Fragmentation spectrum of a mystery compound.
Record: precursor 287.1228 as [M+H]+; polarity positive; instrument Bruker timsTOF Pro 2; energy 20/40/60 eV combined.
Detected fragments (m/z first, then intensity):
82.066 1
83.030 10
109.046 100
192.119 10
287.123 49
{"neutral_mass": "286.1151", "precursor_ion": "C13H20FN2O2S+", "fragments": "192.119 C12H15FN+, 109.046 C7H6F+", "diagnostic_ions": "109.046 = fluorobenzyl", "formula": "C13H19FN2O2S", "rdbe": "5", "groups": "tertiary amine; sulfonamide; benzene ring; piperidine; aryl fluoride", "smiles": "CS(=O)(=O)NC1CCN(Cc2ccc(F)cc2)CC1"}
